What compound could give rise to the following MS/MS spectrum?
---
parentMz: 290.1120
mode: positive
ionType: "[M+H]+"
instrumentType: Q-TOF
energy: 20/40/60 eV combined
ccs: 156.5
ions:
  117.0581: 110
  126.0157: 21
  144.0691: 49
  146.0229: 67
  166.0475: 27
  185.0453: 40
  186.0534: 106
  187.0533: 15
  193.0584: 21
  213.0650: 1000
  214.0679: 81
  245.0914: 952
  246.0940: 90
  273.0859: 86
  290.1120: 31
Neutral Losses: H3N (ammonia) to 273.0859; CH3NO (formamide (or NH3 + CO)) to 245.0914
Formula: C12H14F3N3O2
Smiles: C1C(OC)CC(C(N)=O)N1c1ccc(C(F)(F)F)cn1
